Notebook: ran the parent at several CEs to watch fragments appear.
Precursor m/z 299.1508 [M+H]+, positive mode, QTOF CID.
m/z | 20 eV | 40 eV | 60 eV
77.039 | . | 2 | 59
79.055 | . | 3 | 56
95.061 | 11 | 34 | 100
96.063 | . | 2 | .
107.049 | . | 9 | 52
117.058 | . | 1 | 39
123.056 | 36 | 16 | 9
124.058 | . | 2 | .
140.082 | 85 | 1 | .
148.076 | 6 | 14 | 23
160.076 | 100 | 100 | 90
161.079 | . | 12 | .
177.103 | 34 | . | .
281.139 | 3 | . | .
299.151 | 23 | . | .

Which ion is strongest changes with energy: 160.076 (C10H10NO+) at the low end, 95.061 (C5H7N2+) at the high end.
Fragments: 177.103 C10H13N2O+; 160.076 C10H10NO+; 148.076 C9H10NO+; 140.082 C6H10N3O+; 123.056 C6H7N2O+; 117.058 C8H7N+; 95.061 C5H7N2+; 77.039 C6H5+
Formula: C16H18N4O2
Smiles: c1(CC(=O)NCCc2nc3c(C)cccc3o2)cc(C)[nH]n1
